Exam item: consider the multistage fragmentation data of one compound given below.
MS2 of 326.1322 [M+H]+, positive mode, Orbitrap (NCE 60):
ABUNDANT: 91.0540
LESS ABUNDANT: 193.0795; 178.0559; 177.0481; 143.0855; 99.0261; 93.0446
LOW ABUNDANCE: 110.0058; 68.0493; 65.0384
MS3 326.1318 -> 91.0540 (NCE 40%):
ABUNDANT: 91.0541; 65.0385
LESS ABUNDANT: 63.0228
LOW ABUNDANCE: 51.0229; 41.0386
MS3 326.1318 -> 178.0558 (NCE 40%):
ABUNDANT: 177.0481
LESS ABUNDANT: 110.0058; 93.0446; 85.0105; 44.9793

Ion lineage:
C18H20N3OS+ -(C11H13N3OS)-> C7H7+
C18H20N3OS+ -(C9H10NO)-> C9H10N2S+
Question: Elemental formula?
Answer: C18H19N3OS
Question: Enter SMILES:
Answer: CC(C)c1nc(-n2cccc2)sc1C(=O)NCc1ccccc1
Question: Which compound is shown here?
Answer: N-BENZYL-4-(PROPAN-2-YL)-2-(1H-PYRROL-1-YL)-1,3-THIAZOLE-5-CARBOXAMIDE
